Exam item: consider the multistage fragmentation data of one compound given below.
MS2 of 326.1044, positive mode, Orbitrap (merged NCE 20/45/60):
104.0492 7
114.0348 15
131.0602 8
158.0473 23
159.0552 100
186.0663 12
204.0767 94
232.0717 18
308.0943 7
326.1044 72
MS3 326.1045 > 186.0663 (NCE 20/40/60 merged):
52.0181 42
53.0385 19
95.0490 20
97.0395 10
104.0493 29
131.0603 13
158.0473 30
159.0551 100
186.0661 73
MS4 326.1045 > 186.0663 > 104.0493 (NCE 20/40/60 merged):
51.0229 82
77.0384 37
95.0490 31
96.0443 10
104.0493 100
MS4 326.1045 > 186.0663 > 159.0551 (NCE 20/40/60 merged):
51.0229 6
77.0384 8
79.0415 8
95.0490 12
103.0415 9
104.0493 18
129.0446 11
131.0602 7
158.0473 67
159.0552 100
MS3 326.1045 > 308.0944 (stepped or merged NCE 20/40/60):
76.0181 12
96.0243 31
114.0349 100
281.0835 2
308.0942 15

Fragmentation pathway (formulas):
C16H13FN5O2+ -(C6H5FN2O)-> C10H8N3O+ -(C3H2N2O)-> C7H6N+
C16H13FN5O2+ -(C6H5FN2O)-> C10H8N3O+ -(CHN)-> C9H7N2O+
C16H13FN5O2+ -(H2O)-> C16H11FN5O+
1. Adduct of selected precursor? [M+H]+
2. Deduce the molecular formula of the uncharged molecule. C16H12FN5O2
3. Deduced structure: Cc1cc(Oc2cncnc2)cc(C(=O)Nc2ccc(F)cn2)n1
4. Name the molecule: Auglurant
